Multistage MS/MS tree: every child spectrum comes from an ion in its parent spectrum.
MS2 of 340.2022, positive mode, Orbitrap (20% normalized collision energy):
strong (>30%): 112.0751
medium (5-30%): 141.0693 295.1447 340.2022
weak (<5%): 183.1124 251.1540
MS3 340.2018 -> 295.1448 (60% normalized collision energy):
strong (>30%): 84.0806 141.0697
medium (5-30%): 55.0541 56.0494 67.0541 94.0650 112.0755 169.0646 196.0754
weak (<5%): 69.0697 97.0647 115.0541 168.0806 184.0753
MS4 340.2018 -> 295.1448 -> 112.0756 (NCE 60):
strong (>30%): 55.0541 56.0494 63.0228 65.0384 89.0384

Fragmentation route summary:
C20H26N3O2+ -(C2H7N)-> C18H19N2O2+ -(C12H9NO)-> C6H10NO+
Q: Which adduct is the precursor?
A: [M+H]+
Q: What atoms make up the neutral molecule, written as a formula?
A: C20H25N3O2
Q: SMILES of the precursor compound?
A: CN(C)C(=O)N1CCC(C(=O)NCc2cccc3ccccc23)CC1
